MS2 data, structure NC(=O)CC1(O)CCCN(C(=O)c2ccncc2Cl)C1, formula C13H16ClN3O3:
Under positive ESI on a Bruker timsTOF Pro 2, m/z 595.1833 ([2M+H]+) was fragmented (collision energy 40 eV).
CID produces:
# s (over 30%)
235.063	263.058	280.085	298.096
# m (5 to 30%)
281.069
# w (up to 5%)
139.991	169.016
